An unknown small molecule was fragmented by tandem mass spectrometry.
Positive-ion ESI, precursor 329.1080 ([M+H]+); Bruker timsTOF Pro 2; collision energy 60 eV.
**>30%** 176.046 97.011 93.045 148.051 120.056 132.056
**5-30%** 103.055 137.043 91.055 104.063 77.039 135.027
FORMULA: C16H16N4O2S
SMILES: c1(C(=O)N2CCCC2c2cccs2)cnc2c(cnn2C)c1O
